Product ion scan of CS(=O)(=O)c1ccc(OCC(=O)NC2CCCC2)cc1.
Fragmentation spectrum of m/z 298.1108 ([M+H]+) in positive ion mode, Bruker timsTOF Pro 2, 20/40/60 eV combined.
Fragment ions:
106.0418  16 <C7H6O+>
107.0494  14 <C7H7O+>
155.0166  11 <C7H7O2S+>
183.0232  13
185.0274  100 <C8H9O3S+>
230.0489  78 <C9H12NO4S+>
298.1115  58 <C14H20NO4S+>
Collision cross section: 180.6
